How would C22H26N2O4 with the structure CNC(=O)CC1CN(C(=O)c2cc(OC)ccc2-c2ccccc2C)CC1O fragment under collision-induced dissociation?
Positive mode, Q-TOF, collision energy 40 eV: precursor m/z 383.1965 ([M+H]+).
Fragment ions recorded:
154.0786 34
165.0709 68
166.0784 56
167.0860 28
169.1021 22
181.0658 21
182.0736 208
197.0971 247
210.0684 138
225.0921 999
CCS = 188.8
